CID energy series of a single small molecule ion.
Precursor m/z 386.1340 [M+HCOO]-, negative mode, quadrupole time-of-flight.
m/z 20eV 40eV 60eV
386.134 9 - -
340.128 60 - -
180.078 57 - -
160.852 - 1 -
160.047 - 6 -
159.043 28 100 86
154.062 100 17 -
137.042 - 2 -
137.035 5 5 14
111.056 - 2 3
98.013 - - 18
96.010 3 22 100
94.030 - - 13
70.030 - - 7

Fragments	340.128 C16H17F3N3O2-, 180.078 C8H10N3O2-, 159.043 C8H6F3-, 154.062 C6H8N3O2-, 137.035 C6H5N2O2-, 94.030 C5H4NO-
Formula	C16H18F3N3O2
Smiles	Cc1cc(CNC(=O)NC(C)Cc2ccc(C(F)(F)F)cc2)on1
